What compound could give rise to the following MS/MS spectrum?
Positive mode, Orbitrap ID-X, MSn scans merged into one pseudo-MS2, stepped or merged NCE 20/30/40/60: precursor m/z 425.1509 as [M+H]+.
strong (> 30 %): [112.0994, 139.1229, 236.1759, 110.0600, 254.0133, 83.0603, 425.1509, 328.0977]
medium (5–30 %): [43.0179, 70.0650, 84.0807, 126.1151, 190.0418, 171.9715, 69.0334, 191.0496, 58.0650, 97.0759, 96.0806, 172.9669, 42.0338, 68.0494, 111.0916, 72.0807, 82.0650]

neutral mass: 424.1433
fragments: 254.0133 C12H10Cl2NO+; 236.1759 C13H22N3O+; 139.1229 C8H15N2+; 112.0994 C6H12N2+; 110.0600 C6H8NO+
formula: C20H26Cl2N4O2
rdbe: 9
smiles: Cc1nc(CN2CCCN(C(C)C(=O)Nc3cccc(Cl)c3Cl)CC2)oc1C
